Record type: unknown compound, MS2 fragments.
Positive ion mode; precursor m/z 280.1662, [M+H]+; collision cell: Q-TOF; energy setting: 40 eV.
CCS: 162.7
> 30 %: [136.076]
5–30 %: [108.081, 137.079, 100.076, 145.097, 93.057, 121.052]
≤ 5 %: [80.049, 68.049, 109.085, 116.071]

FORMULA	C14H21N3O3
SMILES	CC(C)c1[nH]ccc1C(=O)N1CCCC(O)(C(N)=O)C1
